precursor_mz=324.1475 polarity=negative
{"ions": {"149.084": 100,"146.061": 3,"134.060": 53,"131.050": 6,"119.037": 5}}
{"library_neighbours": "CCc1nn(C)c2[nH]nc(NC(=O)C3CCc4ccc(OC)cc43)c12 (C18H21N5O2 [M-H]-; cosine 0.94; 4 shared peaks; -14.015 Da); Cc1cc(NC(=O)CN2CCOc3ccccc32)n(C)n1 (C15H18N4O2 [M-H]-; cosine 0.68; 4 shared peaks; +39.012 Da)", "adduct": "[M-H]-", "neutral_mass": "325.1539", "candidate_formulas": "C14H20FN5O3 (-0.7 ppm), C17H19N5O2 (+2.8 ppm), C14H25F2NO3S (+7.6 ppm), C15H29Cl2NO2 (-8.5 ppm), C14H20F5N3 (-9.1 ppm); 30 CHNOPSFCl formulas within 10 ppm", "formula": "C17H19N5O2", "fragments": "149.084 C7H9N4-; 146.061 C9H8NO-; 134.060 C8H8NO-; 131.050 C9H7O-; 119.037 C5H3N4-", "groups": "amide; phenol; benzene ring; pyrazole", "smiles": "CCc1nn(C)c2n[nH]c(NC(=O)C3CCc4cccc(O)c43)c12", "name": "N-{4-ethyl-6-methyl-1H,6H-[1,2]diazolo[3,4-c]pyrazol-3-yl}-7-hydroxy-2,3-dihydro-1H-indene-1-carboxamide", "instrument": "Bruker timsTOF Pro 2", "collision_energy": "40 eV", "ccs": "182.9"}
